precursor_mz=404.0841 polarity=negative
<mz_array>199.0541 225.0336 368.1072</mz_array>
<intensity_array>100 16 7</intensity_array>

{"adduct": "[M+Cl]-", "formula": "C19H19N3O3S", "fragments": "368.1072 C19H18N3O3S-; 225.0336 C9H9N2O3S-; 199.0541 C8H11N2O2S-", "smiles": "CCNS(=O)(=O)c1ccc(NC(=O)Nc2cccc3ccccc23)cc1", "instrument": "Orbitrap ID-X", "collision_energy": "NCE 20"}
